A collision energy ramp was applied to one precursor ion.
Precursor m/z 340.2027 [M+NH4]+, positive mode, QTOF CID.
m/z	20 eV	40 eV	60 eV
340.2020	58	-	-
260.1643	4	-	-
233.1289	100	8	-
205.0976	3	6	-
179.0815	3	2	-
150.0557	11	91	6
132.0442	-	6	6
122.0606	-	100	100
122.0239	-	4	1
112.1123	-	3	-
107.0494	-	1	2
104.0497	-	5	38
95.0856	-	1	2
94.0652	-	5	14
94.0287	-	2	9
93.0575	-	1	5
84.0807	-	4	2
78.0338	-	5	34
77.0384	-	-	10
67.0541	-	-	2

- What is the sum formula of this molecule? C20H22N2O2
- Annotation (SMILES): NC(=O)C1CCCN(C(=O)C2CC2c2cccc3ccccc23)C1
